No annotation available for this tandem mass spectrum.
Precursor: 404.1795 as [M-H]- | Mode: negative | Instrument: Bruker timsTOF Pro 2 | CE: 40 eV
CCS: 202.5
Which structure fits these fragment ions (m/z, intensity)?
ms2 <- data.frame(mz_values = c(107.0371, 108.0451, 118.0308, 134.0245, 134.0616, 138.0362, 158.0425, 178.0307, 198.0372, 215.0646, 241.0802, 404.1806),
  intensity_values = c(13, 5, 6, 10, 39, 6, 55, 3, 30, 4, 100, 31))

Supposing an [M-H]- ion, M works out to 404.1795 + 1.0073 = 405.1868 Da.
Note: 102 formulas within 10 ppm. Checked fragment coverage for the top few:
C21H25F2N3O3 +0.9 ppm, 100%
C16H23N9O4 -1.3 ppm, 100%
C18H26F3N3O4 -1.9 ppm, 100%
C17H24FN9S +2.1 ppm, 100%
C24H24FN3O2 +3.8 ppm, 100%
Equally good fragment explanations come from C21H25F2N3O3 and C16H23N9O4. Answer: C21H25F2N3O3, with +0.9 ppm error and RDBE 10.
Key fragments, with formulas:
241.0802 C11H11F2N2O2-, loss of C10H13NO
215.0646 C9H9F2N2O2-, loss of C12H15NO
198.0372 C9H6F2NO2-, loss of C12H18N2O
158.0425 C7H6F2NO-, loss of C14H18N2O2
138.0362 C7H5FNO-, loss of C14H19FN2O2
134.0616 C8H8NO-, loss of C13H16F2N2O2
134.0245 C7H4NO2-, loss of C14H20F2N2O
108.0451 C6H6NO-, loss of C15H18F2N2O2
107.0371 C6H5NO-, loss of C15H19F2N2O2
Conclusion: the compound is CCOc1ccccc1N1CCN(CC(=O)Nc2ccc(OC(F)F)cc2)CC1, formula C21H25F2N3O3.
